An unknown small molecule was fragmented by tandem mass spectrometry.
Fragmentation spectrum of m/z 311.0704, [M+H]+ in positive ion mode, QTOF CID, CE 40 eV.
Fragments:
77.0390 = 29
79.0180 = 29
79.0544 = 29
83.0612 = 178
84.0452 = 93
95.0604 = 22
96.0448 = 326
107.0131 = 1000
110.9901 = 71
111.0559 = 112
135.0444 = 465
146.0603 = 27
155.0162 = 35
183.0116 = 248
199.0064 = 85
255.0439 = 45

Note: [M+H]+ assumed; M = 311.0704 - 1.0073 = 310.0631 Da.
Only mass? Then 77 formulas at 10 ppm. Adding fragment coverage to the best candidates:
C10H15FN2O6S -1.2 ppm, 88%
C11H8F2N6O3 +1.7 ppm, 87%
C13H14N2O5S +2.5 ppm, 90%
C11H16F2N2O2S2 +3.2 ppm, 89%
Best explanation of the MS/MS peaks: C13H14N2O5S (+2.5 ppm, RDBE 8).
Annotated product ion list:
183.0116 C8H7O3S+, loss of C5H8N2O2
135.0444 C8H7O2+, loss of C5H8N2O3S
111.0559 C5H7N2O+, loss of C8H8O4S
107.0131 C6H3O2+, loss of C7H12N2O3S
96.0448 C5H6NO+, loss of C8H9NO4S
84.0452 C4H6NO+, loss of C9H9NO4S
83.0612 C4H7N2+, loss of C9H8O5S
Taken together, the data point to Cc1ncoc1CNS(=O)(=O)c1cccc2c1OCCO2 (C13H14N2O5S).
